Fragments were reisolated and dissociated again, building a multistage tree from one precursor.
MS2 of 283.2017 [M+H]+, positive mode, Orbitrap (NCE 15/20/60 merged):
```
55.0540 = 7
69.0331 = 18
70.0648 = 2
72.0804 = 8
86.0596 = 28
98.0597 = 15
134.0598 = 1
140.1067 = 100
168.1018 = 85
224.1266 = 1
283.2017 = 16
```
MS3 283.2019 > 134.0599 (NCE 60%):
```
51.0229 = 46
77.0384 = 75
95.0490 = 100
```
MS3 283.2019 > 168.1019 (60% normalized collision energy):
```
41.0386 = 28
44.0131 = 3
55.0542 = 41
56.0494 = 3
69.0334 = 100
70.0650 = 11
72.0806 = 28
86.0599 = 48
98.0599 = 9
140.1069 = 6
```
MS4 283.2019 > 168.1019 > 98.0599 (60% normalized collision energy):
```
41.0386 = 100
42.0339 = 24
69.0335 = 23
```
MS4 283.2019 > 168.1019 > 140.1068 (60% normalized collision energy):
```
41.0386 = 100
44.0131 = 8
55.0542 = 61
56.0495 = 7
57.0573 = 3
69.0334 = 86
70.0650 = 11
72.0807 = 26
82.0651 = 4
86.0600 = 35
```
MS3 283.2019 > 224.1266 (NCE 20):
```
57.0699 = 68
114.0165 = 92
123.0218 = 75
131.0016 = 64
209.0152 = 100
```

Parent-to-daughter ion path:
C15H27N2O3+ -(C7H19NO2)-> C8H8NO+
C15H27N2O3+ -(C6H13NO)-> C9H14NO2+ -(C4H6O)-> C5H8NO+
C15H27N2O3+ -(C6H13NO)-> C9H14NO2+ -(CO)-> C8H14NO+
C15H27N2O3+ -(C3H9N)-> C12H18NO3+
Candidate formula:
C15H26N2O3
Give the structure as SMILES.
CC(C)C(C(=O)NC1CCC(O)CC1)N1CCCC1=O
